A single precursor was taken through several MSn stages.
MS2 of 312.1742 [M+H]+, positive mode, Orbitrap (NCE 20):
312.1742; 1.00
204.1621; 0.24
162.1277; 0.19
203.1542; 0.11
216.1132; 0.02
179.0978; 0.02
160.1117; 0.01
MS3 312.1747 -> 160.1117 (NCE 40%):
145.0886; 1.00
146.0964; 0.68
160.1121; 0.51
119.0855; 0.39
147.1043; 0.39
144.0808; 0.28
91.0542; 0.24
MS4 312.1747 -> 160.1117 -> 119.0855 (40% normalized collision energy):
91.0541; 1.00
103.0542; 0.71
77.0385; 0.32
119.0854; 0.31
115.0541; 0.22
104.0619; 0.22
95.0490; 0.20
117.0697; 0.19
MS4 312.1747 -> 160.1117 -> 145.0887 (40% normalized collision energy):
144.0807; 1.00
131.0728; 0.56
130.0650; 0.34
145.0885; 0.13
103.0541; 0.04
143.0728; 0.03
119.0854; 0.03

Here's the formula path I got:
C15H26N3O2S+ -(C4H12N2O2S)-> C11H14N+ -(C2H3N)-> C9H11+
C15H26N3O2S+ -(C4H12N2O2S)-> C11H14N+ -(CH3)-> C10H11N+
FORMULA: C15H25N3O2S
SMILES: Cc1cc(C)c(N2CCN(S(=O)(=O)N(C)C)CC2)c(C)c1
